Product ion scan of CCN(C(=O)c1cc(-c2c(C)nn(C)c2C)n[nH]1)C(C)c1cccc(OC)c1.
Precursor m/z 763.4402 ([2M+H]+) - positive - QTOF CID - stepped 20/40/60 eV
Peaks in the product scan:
above 30% of base peak:
203.0941 [C10H11N4O+] 248.1508 [C12H18N5O+] 382.2244 [C21H28N5O2+]
5-30%:
135.0819 [C9H11O+]
below 5%:
221.1057
CCS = 288.3
